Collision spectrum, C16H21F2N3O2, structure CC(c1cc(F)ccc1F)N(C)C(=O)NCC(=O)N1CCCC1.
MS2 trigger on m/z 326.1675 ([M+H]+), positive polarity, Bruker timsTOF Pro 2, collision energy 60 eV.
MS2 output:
data <- data.frame(mz = c(72.0807, 75.0229, 84.0809, 85.0397, 95.0297, 98.0605, 101.0389, 112.0766, 113.0343, 121.0455, 129.0450, 141.0514, 155.0817),
  intensity = c(0.22, 0.13, 0.23, 0.03, 0.08, 0.08, 1.00, 0.03, 0.03, 0.74, 0.06, 0.50, 0.06))
CCS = 176.1
